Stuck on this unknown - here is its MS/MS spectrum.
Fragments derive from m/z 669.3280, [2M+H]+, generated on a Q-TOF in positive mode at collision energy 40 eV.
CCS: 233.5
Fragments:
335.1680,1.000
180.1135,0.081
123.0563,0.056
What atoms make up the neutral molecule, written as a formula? C17H20F2N4O
What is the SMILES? Cc1[nH]nc(C(=O)N2CCCN(c3ccc(F)c(F)c3)CC2)c1C
